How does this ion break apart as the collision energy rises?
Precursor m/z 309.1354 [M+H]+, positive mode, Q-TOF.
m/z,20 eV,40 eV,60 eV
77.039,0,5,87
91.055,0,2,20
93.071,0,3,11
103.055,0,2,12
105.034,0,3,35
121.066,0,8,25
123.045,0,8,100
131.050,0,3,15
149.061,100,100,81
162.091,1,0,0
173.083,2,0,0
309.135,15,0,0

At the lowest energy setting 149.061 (C9H9O2+) is the base peak; at the highest, 123.045 (C7H7O2+) is.
1. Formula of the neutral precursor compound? C17H16N4O2
2. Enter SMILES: CN(Cc1ccc2c(c1)OCCO2)c1ccc2nccnc2n1
